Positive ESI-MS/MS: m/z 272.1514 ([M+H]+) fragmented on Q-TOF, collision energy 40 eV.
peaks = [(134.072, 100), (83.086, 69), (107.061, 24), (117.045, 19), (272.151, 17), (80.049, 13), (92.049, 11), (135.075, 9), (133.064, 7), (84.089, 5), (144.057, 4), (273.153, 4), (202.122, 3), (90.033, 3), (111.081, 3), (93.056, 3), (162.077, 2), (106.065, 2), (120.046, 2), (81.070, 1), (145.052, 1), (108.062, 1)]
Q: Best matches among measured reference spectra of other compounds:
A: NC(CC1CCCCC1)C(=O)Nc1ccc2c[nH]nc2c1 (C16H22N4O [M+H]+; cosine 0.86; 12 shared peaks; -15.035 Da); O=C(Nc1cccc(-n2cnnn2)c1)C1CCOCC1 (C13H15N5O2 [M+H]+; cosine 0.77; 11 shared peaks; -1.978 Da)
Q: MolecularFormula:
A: C14H17N5O
Q: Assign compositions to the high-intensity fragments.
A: 202.122 C13H16NO+; 111.081 C7H11O+; 93.056 C6H7N+; 92.049 C6H6N+; 90.033 C6H4N+; 83.086 C6H11+; 80.049 C5H6N+
Q: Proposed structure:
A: O=C(Nc1cccc(-n2cnnn2)c1)C1CCCCC1
